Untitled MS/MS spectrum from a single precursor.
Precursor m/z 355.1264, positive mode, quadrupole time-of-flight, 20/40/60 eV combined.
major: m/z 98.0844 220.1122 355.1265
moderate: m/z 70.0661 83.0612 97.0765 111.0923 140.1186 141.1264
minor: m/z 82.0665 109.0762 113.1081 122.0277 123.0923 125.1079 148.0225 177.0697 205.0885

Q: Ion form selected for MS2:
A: [M+H]+
Q: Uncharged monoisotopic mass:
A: 354.1184
Q: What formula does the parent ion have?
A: C15H23N4O2S2+
Q: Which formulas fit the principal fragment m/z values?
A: 220.1122 C8H18N3O2S+; 140.1186 C7H14N3+; 123.0923 C7H11N2+; 111.0923 C6H11N2+; 98.0844 C5H10N2+; 97.0765 C5H9N2+; 83.0612 C4H7N2+; 70.0661 C4H8N+
Q: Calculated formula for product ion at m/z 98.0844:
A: C5H10N2+
Q: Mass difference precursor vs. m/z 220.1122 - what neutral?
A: C7H5NS
Q: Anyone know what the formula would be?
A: C15H22N4O2S2
Q: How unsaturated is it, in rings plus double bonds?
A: 7
Q: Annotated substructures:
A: tertiary amine; sulfonamide; benzene ring; piperazine; thiazole
Q: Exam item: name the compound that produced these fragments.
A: N-(2-{4-[(1,3-benzothiazol-2-yl)methyl]piperazin-1-yl}ethyl)methanesulfonamide
Q: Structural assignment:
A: c1(CN2CCN(CCNS(C)(=O)=O)CC2)nc2ccccc2s1
